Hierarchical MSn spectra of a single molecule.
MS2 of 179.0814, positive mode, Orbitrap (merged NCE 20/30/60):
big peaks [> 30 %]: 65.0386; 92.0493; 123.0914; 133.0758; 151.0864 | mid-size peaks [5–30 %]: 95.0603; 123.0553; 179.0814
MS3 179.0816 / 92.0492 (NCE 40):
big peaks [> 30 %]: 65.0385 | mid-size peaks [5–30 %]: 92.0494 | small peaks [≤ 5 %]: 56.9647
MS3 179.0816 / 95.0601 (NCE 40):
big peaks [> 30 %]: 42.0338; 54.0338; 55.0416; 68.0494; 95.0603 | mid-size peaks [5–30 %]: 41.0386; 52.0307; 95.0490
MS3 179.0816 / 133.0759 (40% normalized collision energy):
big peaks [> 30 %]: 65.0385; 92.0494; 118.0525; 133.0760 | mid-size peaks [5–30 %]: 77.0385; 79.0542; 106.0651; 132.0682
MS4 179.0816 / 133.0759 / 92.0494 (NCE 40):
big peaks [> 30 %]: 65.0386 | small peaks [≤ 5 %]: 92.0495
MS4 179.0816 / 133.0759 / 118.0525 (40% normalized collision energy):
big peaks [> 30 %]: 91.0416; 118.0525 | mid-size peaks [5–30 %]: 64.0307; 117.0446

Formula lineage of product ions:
C9H11N2O2+, minus C3H5NO2 gives C6H6N+
C9H11N2O2+, minus C4H4O2 gives C5H7N2+
C9H11N2O2+, minus CH2O2 gives C8H9N2+, minus C2H3N gives C6H6N+
C9H11N2O2+, minus CH2O2 gives C8H9N2+, minus CH3 gives C7H6N2+
Ionization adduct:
[M+H-H2O]+
Formula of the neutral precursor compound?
C9H12N2O3
Structure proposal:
Cn1cc(C(=O)O)c(C2CCOC2)n1
